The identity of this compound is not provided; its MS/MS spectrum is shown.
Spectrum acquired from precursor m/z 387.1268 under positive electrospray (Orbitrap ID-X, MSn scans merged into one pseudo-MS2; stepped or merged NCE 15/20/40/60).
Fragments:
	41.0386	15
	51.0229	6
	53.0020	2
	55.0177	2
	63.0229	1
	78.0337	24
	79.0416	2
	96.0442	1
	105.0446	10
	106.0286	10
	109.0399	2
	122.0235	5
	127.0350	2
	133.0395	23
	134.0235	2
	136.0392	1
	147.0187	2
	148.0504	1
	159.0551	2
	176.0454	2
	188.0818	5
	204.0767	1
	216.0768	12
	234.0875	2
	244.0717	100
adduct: [M+H]+
neutral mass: 386.1190
precursor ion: C19H17F2N4O3+
fragments: 244.0717 C12H10N3O3+; 216.0768 C11H10N3O2+; 133.0395 C7H5N2O+; 78.0337 C5H4N+; 41.0386 C3H5+
formula: C19H16F2N4O3
rdbe: 13
groups: amide, benzene ring, pyridine, aryl fluoride
smiles: o1nc(C2CC2)nc1-c1ccc(=O)n(CC(=O)NCc2ccc(F)cc2F)c1
